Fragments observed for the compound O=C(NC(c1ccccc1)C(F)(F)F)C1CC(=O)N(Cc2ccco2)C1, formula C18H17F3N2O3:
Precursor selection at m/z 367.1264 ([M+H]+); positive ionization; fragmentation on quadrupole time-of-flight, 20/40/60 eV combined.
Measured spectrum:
81.0338  100 [C5H5O+]
159.0425  96 [C8H6F3+]
299.1007  80 [C14H14F3N2O2+]
270.0742  42 [C13H11F3NO2+]
109.0454  42
124.0401  5
188.0686  4 [C9H9F3N+]
96.0453  3
367.1281  3 [C18H18F3N2O3+]
139.0363  2
CCS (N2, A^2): 184.8
